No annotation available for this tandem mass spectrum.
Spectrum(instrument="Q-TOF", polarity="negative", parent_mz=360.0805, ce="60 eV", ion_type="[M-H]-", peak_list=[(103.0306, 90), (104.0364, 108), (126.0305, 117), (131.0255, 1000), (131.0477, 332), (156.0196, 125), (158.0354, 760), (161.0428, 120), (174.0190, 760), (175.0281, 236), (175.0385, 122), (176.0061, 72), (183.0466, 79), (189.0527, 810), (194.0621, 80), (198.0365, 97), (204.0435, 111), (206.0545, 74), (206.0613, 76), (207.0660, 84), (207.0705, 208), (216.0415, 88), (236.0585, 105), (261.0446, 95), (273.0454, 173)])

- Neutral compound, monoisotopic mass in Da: 361.0874
- Which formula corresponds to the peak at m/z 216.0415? C10H6N3O3-
- Elemental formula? C17H13F2N3O4
- Key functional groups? ester; amide; methoxy; benzene ring; pyrazole
- Assigned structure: COC(=O)c1n[nH]c2ccc(NC(=O)c3ccc(OC(F)F)cc3)cc12
